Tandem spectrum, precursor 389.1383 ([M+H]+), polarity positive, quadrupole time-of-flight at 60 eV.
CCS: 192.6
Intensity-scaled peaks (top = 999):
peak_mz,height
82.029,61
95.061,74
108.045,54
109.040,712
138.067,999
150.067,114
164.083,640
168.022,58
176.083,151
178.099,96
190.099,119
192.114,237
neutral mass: 388.1302
precursor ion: C19H22ClN4O3+
fragments: 192.114 C10H14N3O+; 168.022 C8H7ClNO+; 109.040 C5H5N2O+; 95.061 C5H7N2+; 82.029 C4H4NO+
formula: C19H21ClN4O3
rdbe: 11
groups: amide, methoxy, aniline nitrogen, benzene ring, piperidine, pyrimidine, aryl chloride
smiles: COc1ccnc(N2CCC(C(=O)N3CCOc4ccc(Cl)cc43)CC2)n1
